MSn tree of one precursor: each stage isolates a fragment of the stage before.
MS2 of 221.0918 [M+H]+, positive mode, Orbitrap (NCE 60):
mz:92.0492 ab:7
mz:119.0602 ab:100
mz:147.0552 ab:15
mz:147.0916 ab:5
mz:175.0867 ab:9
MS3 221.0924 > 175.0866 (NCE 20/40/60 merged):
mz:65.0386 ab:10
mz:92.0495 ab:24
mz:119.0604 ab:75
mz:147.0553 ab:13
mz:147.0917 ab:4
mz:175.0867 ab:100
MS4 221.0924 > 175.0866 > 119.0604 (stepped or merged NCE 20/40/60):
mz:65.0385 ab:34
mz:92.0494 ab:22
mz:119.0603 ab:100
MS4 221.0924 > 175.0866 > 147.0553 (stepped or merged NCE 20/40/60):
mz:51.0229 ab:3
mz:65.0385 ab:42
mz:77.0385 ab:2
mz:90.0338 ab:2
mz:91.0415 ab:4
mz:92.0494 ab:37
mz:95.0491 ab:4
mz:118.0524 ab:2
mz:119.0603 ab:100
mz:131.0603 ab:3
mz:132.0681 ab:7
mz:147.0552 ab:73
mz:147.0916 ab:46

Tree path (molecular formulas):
C11H13N2O3+ -(CH2O2)-> C10H11N2O+ -(C3H4O)-> C7H7N2+
C11H13N2O3+ -(CH2O2)-> C10H11N2O+ -(C2H4)-> C8H7N2O+
Formula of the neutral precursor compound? C11H12N2O3
Write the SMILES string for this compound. CCn1c(=O)n(CC(=O)O)c2ccccc21
